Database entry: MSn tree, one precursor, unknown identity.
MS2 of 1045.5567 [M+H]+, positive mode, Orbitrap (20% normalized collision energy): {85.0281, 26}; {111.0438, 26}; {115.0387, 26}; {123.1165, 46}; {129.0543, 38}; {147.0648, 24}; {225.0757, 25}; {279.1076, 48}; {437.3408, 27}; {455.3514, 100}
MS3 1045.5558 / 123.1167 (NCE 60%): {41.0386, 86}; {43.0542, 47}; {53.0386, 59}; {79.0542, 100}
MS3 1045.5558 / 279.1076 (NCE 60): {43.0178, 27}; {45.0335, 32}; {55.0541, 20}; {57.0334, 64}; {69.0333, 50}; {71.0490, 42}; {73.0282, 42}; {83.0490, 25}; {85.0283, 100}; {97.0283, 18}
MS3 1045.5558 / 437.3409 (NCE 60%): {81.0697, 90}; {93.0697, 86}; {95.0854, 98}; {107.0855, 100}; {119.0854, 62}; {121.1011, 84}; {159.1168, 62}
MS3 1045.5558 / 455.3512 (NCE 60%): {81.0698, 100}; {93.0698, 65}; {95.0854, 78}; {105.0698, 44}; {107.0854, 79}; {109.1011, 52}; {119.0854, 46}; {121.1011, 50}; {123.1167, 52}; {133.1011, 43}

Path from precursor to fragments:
C52H85O21+, minus C41H66O13 gives C11H19O8+
C52H85O21+, minus C22H40O19 gives C30H45O2+
C52H85O21+, minus C22H38O18 gives C30H47O3+
- From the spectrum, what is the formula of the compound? C52H84O21
- Pathway, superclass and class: Terpenoids / Triterpenoids
- What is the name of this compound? Jujuboside B
- Proposed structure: CC(C)=CC1CC(C)(O)C2C3CCC4C5(C)CCC(OC6OCC(O)C(OC7OC(CO)C(O)C(O)C7OC7OCC(O)C(O)C7O)C6OC6OC(C)C(O)C(O)C6O)C(C)(C)C5CCC4(C)C34COC2(C4)O1
